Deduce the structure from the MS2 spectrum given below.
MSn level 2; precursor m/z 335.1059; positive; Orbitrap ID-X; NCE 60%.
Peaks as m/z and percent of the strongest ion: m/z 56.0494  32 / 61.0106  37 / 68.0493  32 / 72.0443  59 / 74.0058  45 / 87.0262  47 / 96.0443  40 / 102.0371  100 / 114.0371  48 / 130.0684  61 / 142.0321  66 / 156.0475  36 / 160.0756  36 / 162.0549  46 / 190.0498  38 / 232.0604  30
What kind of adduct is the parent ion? [M+H]+
MolecularFormula: C16H18N2O4S
What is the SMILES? COC(=O)c1ccc(N2C(=O)CC(N3CCSCC3)C2=O)cc1
